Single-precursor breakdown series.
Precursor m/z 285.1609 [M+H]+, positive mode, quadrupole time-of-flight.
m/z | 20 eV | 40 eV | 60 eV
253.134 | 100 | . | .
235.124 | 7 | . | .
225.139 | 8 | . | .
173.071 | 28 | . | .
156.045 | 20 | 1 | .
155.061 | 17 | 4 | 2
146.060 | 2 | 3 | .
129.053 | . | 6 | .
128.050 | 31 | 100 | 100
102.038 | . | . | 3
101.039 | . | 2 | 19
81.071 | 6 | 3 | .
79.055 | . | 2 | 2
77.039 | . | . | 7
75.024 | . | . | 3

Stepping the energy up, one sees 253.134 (C16H17N2O+) lose its lead to 128.050 (C9H6N+).
Formula: C17H20N2O2
Smiles: c1ccc2ccnc(C(=O)NC(C)C3(OC)CCC3)c2c1
